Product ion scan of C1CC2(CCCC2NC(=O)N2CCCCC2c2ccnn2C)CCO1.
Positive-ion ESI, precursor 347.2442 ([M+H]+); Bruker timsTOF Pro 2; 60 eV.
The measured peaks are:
192.1141 | 37 C10H14N3O+ / 149.1071 | 21 C9H13N2+ / 122.0844 | 27 C7H10N2+ / 121.0766 | 55 C7H9N2+ / 95.0605 | 98 C5H7N2+ / 94.0654 | 25 C6H8N+ / 84.0809 | 100 C5H10N+ / 83.0604 | 19 C4H7N2+
CCS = 179.0
